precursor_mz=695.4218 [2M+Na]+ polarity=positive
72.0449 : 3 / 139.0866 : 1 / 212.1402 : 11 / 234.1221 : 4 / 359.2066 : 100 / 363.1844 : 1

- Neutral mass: 336.2161
- Provide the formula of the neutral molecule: C17H28N4O3
- Formula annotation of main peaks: 234.1221 C10H17N3NaO2+
- How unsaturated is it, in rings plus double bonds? 6
- Which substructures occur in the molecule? amide, urea, piperazine
- What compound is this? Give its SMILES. C1CN(C(=O)c2cc(C(C)(C)C)on2)C(C)(C)CN1C(=O)N(C)C
- MS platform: Bruker timsTOF Pro 2
- CE: 60 eV
- CCS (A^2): 257.6
